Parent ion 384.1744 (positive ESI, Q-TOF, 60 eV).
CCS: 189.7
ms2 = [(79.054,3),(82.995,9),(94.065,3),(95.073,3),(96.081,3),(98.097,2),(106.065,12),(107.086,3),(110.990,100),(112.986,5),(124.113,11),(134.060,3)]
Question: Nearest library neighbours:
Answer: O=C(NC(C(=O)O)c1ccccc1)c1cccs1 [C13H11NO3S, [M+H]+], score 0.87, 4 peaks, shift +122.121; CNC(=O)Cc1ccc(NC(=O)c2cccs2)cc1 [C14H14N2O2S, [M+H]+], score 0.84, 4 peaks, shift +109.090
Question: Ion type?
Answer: [M+H]+
Question: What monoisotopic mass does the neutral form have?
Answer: 383.1667
Question: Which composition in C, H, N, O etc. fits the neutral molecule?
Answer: C21H25N3O2S
Question: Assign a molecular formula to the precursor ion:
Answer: C21H26N3O2S+
Question: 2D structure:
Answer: c1sccc1C(=O)N1CCCC(C2(NC(=O)CCc3cccnc3)CC2)C1
